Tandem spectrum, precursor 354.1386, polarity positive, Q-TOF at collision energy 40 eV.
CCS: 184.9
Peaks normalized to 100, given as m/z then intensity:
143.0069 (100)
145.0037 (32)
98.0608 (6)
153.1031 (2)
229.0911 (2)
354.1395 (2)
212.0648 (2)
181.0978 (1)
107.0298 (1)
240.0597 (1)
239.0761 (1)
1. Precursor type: [M+H]+
2. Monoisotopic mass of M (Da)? 353.1306
3. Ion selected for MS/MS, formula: C17H22ClFN3O2+
4. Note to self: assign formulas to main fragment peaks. 143.0069 C7H5ClF+; 98.0608 C5H8NO+
5. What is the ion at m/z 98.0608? C5H8NO+
6. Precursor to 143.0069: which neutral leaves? C10H17N3O2
7. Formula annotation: C17H21ClFN3O2
8. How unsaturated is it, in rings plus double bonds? 8
9. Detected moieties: amide, lactam, tertiary amine, benzene ring, pyrrolidine, aryl fluoride, aryl chloride
10. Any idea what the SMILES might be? O=C1CCCC(C(=O)NC2CCN(Cc3ccc(Cl)cc3F)C2)N1
